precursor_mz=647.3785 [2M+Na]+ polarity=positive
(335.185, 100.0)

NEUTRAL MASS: 312.1950
FORMULA: C18H24N4O
FRAGMENTS: 335.185 C18H24N4NaO+
INSTRUMENT: Bruker timsTOF Pro 2
COLLISION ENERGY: 20/40/60 eV combined
CCS: 264.0
